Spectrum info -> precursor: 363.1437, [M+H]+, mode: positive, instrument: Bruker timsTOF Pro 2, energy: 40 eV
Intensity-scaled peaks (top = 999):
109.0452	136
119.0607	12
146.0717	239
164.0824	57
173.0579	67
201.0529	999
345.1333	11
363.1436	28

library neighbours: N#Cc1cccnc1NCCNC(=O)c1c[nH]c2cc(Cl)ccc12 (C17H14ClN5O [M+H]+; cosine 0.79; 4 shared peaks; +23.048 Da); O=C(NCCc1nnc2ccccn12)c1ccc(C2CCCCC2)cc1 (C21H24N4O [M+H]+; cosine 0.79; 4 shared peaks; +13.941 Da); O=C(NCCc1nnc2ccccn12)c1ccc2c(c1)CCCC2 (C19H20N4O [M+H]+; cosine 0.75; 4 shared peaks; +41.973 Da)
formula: C18H17F3N4O
fragments: 201.0529 C10H8F3O+; 173.0579 C9H8F3+; 146.0717 C8H8N3+
rdbe: 11
groups: amide, benzene ring, pyrimidine, trifluoromethyl
smiles: Cc1[nH]c2ncnc(NC(=O)c3ccc(CCC(F)(F)F)cc3)c2c1C
